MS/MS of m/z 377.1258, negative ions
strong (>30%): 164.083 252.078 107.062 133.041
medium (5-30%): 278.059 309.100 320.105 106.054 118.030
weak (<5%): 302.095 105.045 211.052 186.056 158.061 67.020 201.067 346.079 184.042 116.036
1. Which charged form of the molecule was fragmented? [M-H]-
2. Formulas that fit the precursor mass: C20H18N4O4 (+0.7 ppm), C15H21F3N4O2S (-1.7 ppm), C13H23N4O7P (+7.0 ppm), C13H27FO9S (-7.7 ppm), C15H30Cl2FO3P (+9.8 ppm); 122 CHNOPSFCl formulas within 10 ppm
3. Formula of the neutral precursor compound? C20H18N4O4
4. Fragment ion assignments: 278.059 C15H8N3O3-, 252.078 C14H10N3O2-, 164.083 C8H10N3O-, 133.041 C7H5N2O-, 107.062 C6H7N2-
5. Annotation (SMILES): c1ccoc1C(=O)Nc1ccccc1C(=O)Nc1ccc(NC(=O)NC)cc1
6. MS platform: Bruker timsTOF Pro 2
7. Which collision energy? 40 eV
8. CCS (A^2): 193.7
